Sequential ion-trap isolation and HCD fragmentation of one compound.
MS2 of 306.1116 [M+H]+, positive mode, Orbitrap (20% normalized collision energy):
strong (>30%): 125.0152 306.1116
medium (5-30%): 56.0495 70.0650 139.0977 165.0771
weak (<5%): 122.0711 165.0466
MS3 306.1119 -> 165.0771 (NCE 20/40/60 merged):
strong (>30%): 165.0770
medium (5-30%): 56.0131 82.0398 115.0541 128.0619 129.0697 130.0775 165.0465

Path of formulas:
C14H17ClN5O+ -(C7H8ClN)-> C7H9N4O+
- What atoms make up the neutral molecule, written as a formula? C14H16ClN5O
- Resolved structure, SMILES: O=C(NCc1ccc(Cl)cc1)N1CC(Cn2ccnn2)C1
